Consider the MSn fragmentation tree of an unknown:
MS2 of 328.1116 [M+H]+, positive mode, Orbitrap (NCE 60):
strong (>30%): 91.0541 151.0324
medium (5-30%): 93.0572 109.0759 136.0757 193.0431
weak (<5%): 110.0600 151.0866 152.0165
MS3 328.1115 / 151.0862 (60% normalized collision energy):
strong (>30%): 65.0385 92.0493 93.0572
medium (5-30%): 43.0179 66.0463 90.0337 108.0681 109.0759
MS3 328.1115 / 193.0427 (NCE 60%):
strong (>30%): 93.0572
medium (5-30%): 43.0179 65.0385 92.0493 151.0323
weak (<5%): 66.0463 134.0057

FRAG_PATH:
C17H18N3O2S+, minus C9H7NOS gives C8H11N2O+
C17H18N3O2S+, minus C8H9NO gives C9H9N2OS+
1. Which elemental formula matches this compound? C17H17N3O2S
2. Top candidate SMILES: CC(=O)Nc1cccc(NC(=S)NC(=O)Cc2ccccc2)c1
